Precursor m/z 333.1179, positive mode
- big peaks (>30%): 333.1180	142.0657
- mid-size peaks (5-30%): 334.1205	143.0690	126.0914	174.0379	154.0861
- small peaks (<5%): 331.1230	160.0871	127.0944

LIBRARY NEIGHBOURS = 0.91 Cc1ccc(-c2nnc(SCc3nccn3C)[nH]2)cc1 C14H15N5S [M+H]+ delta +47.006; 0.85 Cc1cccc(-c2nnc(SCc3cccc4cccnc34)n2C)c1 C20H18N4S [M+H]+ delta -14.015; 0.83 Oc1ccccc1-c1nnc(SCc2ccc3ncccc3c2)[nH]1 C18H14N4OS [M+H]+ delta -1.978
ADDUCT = [M+H]+
NEUTRAL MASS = 332.1096
FORMULA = C19H16N4S
SMILES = c12ncccc1cccc2CSc1nnc(-c2ccc(C)cc2)[nH]1
INSTRUMENT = Bruker timsTOF Pro 2
COLLISION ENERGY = 20 eV
CCS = 177.9
